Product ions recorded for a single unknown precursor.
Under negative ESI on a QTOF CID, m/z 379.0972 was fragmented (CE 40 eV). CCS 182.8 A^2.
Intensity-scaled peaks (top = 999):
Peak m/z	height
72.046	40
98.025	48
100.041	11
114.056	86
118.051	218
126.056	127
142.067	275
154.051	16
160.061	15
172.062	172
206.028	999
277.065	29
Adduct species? [M-H]-. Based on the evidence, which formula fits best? C17H20N2O6S. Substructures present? carboxylic acid, amide, alcohol, sulfonamide, benzene ring. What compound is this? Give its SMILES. c1cc(S(=O)(=O)NCCC(=O)NCC(C)(O)C(=O)O)cc2ccccc12.
